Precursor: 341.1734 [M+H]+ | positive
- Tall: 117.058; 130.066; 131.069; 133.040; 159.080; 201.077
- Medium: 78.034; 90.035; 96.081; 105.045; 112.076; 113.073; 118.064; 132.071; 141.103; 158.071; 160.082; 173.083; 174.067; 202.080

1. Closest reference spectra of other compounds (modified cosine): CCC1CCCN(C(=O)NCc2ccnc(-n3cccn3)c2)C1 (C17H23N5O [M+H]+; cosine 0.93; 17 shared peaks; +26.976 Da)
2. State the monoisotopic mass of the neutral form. 340.1648
3. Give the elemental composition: C17H20N6O2
4. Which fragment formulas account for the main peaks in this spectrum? 201.077 C10H9N4O+; 174.067 C9H8N3O+; 158.071 C9H8N3+; 141.103 C7H13N2O+; 133.040 C7H5N2O+; 112.076 C6H10NO+; 105.045 C6H5N2+; 90.035 C6H4N+
5. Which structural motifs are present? lactam, urea, pyridine, pyrrolidine, pyrazole
6. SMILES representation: O=C1CC2(CCN(C(=O)NCc3ccnc(-n4cccn4)c3)C2)CN1
7. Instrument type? Bruker timsTOF Pro 2
8. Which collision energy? 60 eV
9. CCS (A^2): 173.8
